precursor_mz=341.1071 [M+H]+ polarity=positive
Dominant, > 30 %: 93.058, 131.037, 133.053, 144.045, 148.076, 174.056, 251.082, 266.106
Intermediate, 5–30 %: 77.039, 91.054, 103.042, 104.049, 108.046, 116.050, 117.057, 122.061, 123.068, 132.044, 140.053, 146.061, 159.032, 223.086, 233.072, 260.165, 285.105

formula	C17H16N4O2S
groups	amide; methoxy; thioether; benzene ring
smiles	COc1ccc(-n2cc(C(=O)Nc3cccc(SC)c3)nn2)cc1
instrument	Bruker timsTOF Pro 2
collision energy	stepped 20/40/60 eV
ccs	180.1
